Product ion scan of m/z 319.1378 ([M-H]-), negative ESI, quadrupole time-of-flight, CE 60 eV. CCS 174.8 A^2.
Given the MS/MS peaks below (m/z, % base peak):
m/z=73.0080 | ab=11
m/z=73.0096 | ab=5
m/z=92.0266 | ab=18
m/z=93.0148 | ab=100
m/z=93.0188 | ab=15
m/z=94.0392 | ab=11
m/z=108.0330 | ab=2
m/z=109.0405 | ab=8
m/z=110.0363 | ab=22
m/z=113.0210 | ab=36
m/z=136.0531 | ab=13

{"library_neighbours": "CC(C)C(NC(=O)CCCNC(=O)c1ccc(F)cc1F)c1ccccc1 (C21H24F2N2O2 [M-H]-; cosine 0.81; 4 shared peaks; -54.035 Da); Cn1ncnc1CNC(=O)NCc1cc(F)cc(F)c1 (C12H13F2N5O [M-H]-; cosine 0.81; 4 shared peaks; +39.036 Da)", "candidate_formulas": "C16H18F2N4O (+0.7 ppm), C12H25N4O2PS (+4.7 ppm), C14H26ClN2O2P (+9.5 ppm); 40 CHNOPSFCl formulas within 10 ppm", "formula": "C16H18F2N4O", "fragments": "113.0210 C6H3F2-, 110.0363 C4H4N3O-, 93.0148 C6H2F-", "smiles": "O=c1[nH]ccnc1N1CCCC(NCc2cc(F)ccc2F)C1"}
